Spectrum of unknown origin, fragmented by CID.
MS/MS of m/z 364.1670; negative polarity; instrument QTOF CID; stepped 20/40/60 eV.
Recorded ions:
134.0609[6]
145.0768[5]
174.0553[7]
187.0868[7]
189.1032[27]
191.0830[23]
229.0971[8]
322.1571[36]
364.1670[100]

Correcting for [M-H]-, the parent compound comes out at 364.1670 + 1.0073 = 365.1743 Da.
55 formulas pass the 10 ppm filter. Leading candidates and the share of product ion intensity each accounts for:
C21H23N3O3 +0.9 ppm, 100%
C14H23N9OS -1.0 ppm, 100%
C11H21F2N9O3 +2.0 ppm, 100%
C18H24FN3O4 -2.2 ppm, 100%
Tie-break: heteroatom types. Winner C21H23N3O3 (+0.9 ppm, RDBE 12); runner-up C14H23N9OS needs more element kinds.
Main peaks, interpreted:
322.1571 C19H20N3O2-, loss of ketene (C2H2O)
229.0971 C13H13N2O2-, loss of C8H9NO
191.0830 C10H11N2O2-, loss of C11H11NO
189.1032 C11H13N2O-, loss of C10H9NO2
187.0868 C11H11N2O-, loss of C10H11NO2
174.0553 C10H8NO2-, loss of C11H14N2O
134.0609 C8H8NO-, loss of C13H14N2O2
Substructures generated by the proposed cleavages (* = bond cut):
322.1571 *Nc1cccc2c1CCN(C(=O)CNC(=O)c1ccccc1C)C2
229.0971 *CC(=O)N1CCc2c(cccc2NC(C)=O)C1
191.0830 *N(*)C(=O)CNC(=O)c1ccccc1C
189.1032 *N1CCc2c(cccc2NC(C)=O)C1
Match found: C21H23N3O3 / CC(=O)Nc1cccc2c1CCN(C(=O)CNC(=O)c1ccccc1C)C2
